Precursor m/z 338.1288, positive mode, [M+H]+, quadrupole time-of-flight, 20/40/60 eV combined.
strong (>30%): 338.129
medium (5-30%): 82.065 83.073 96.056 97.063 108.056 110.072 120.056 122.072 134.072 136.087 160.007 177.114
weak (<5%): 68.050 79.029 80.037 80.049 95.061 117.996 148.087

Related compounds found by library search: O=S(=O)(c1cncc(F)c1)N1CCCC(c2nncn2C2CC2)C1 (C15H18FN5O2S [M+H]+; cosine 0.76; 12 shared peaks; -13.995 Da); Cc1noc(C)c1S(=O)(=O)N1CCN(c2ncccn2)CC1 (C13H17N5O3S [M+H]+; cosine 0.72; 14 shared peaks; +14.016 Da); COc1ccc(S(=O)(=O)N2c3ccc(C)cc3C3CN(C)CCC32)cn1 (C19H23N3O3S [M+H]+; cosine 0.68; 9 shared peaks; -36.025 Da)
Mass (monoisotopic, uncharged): 337.1209
Formulas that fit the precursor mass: C14H17ClFN7 (-0.8 ppm), C14H19N5O3S (+2.0 ppm), C9H14F3N9O2 (-2.2 ppm), C15H12FN9 (+4.6 ppm), C14H22ClF2N3S (+7.2 ppm); 63 CHNOPSFCl formulas within 10 ppm
Top-ranked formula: C14H19N5O3S
Give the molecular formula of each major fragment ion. 136.087 C7H10N3+, 134.072 C7H8N3+, 122.072 C6H8N3+, 120.056 C6H6N3+, 110.072 C5H8N3+, 108.056 C5H6N3+, 96.056 C4H6N3+, 82.065 C5H8N+
Structure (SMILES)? Cc1noc(C)c1S(=O)(=O)N1CCCN(c2ncccn2)CC1
State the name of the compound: 1-[(3,5-dimethyl-1,2-oxazol-4-yl)sulfonyl]-4-(pyrimidin-2-yl)-1,4-diazepane
